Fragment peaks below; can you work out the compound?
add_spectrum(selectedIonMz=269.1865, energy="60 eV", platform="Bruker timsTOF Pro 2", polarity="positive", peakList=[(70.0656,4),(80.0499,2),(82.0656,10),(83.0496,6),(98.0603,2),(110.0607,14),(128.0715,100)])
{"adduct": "[M+H]+", "formula": "C14H24N2O3", "smiles": "CN(C(=O)CN1CCC(C(=O)O)C1)C1CCCCC1", "name": "1-{[cyclohexyl(methyl)carbamoyl]methyl}pyrrolidine-3-carboxylic acid"}
